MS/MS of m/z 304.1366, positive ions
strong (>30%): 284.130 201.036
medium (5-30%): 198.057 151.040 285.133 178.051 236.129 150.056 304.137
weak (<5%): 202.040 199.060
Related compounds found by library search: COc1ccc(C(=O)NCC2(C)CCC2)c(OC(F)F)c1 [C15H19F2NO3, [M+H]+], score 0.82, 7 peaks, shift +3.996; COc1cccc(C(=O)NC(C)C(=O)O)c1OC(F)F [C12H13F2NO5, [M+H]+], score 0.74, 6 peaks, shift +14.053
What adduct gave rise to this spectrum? [M+H]+
Provide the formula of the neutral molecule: C14H19F2NO4
Determine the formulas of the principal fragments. 284.130 C14H19FNO4+; 236.129 C13H18NO3+; 201.036 C9H7F2O3+
Predicted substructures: amide, alcohol, methoxy, benzene ring
Which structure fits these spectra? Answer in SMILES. COc1cccc(C(=O)NC(CO)C(C)C)c1OC(F)F
Instrument: Bruker timsTOF Pro 2
Which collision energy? 20 eV
